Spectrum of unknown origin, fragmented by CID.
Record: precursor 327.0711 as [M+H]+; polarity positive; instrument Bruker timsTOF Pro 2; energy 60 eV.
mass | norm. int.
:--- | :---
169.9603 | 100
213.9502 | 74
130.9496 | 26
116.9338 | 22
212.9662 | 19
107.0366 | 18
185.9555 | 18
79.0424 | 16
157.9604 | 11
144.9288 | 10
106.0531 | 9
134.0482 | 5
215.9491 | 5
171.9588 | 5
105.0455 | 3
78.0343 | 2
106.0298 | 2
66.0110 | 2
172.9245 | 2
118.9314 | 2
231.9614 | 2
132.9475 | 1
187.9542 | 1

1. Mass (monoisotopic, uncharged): 326.0630
2. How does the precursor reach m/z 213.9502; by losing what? C7H15N
3. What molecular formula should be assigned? C14H19BrN2O2
4. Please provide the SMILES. CC1CCC(NC(=O)c2cn(C)cc(Br)c2=O)CC1
